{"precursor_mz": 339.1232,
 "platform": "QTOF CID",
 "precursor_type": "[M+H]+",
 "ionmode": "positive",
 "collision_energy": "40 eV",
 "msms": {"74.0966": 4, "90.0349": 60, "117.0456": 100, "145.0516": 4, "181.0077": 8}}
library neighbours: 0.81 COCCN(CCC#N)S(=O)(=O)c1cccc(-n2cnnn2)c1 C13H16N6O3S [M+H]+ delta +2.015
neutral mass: 338.1161
candidate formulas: C13H18N6O3S (-0.5 ppm), C9H21ClF2N4O5 (-2.8 ppm), C11H23N4O4PS (-5.4 ppm), C14H27O3PS2 (+5.9 ppm); 78 CHNOPSFCl formulas within 10 ppm
formula: C13H18N6O3S
fragments: 145.0516 C7H5N4+, 74.0966 C4H12N+
name: N,N-diethyl-2-[3-(1H-1,2,3,4-tetrazol-1-yl)benzenesulfonamido]acetamide
smiles: CCN(CC)C(=O)CNS(=O)(=O)c1cccc(-n2cnnn2)c1
